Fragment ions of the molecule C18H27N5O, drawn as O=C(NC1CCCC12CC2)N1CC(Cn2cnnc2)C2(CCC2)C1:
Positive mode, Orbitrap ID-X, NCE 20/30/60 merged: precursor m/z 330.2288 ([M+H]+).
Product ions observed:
#M/Z, RA
44.0494, 0.06
55.0540, 0.13
67.0540, 0.46
68.0493, 0.10
70.0649, 0.03
79.0540, 0.18
81.0696, 0.09
91.0539, 0.05
93.0696, 0.10
95.0854, 0.67
96.0805, 0.04
105.0697, 0.03
107.0855, 0.06
124.1121, 0.71
150.0915, 0.05
167.1181, 0.56
219.1245, 0.04
236.1510, 1.00
261.1965, 0.07
330.2291, 0.57
